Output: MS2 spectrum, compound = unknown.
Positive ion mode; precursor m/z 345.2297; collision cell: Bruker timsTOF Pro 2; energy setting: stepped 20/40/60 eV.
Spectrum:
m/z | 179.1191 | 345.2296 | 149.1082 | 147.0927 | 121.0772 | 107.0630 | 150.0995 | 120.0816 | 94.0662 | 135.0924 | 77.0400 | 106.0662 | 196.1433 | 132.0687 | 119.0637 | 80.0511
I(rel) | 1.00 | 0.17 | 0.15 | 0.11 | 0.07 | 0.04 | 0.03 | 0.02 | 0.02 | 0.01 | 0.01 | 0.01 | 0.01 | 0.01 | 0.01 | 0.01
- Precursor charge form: [M+H]+
- What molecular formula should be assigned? C19H28N4O2
- Structure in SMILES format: COCCn1ncc2c1C(NC(=O)c1cc(CC(C)C)c[nH]1)CCC2
